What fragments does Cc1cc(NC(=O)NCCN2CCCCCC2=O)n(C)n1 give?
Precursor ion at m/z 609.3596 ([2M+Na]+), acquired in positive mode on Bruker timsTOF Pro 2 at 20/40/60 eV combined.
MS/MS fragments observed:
- ABUNDANT: 316.174 [C14H23N5NaO2+]
- LESS ABUNDANT: 179.118,205.095 [C9H14N2NaO2+]
- LOW ABUNDANCE: 205.098,206.105 [C9H12N5O+]
